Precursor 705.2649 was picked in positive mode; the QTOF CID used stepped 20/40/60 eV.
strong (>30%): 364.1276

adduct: [2M+Na]+
formula: C18H19N3O4
fragments: 364.1276 C18H19N3NaO4+
